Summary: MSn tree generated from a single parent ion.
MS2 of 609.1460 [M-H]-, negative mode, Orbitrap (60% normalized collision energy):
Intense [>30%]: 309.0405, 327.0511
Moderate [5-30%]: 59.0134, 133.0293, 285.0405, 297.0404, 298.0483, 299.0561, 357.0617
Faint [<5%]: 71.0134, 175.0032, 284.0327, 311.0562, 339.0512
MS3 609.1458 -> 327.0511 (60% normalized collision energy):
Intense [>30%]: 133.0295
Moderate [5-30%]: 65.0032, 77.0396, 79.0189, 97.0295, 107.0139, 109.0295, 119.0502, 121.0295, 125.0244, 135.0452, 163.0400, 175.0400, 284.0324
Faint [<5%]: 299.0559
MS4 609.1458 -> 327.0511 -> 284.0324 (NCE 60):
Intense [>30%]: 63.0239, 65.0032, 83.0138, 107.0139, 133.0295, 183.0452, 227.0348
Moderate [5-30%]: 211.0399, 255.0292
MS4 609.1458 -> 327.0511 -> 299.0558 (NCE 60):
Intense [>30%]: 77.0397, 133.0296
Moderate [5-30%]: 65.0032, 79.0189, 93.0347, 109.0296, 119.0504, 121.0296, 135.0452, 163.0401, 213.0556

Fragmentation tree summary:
C27H29O16- -(C10H18O9)-> C17H11O7- -(C2H3O)-> C15H8O6-
C27H29O16- -(C10H18O9)-> C17H11O7- -(CO)-> C16H11O6-
Formula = C27H30O16
Smiles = O=c1cc(-c2ccc(O)c(O)c2)oc2c(C3OC(CO)C(O)C(O)C3OC3OC(CO)C(O)C(O)C3O)c(O)cc(O)c12
Name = 2''-O-beta-L-galactopyranosylorientin
